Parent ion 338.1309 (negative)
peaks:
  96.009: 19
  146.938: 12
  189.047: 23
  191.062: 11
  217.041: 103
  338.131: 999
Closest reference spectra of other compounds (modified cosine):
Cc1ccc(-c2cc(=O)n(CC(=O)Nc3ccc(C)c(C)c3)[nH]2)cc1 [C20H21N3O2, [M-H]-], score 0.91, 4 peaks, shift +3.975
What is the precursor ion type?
[M-H]-
Formula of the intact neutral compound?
C19H18FN3O2
Which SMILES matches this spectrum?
Cc1ccc(C)c(NC(=O)Cn2[nH]c(-c3ccc(F)cc3)cc2=O)c1
What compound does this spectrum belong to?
N-(2,5-DIMETHYLPHENYL)-2-[3-(4-FLUOROPHENYL)-5-OXO-2,5-DIHYDRO-1H-PYRAZOL-1-YL]ACETAMIDE
Instrument:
Orbitrap ID-X
Energy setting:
20% (normalized)
